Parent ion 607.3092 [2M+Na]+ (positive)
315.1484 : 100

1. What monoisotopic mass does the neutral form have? 292.1587
2. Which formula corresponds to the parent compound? C16H21FN2O2
3. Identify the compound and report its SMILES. CC(C)N(Cc1ccc(F)cc1)C(=O)C1CCCC(=O)N1
4. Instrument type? Bruker timsTOF Pro 2
5. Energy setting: stepped 20/40/60 eV
6. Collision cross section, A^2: 237.6
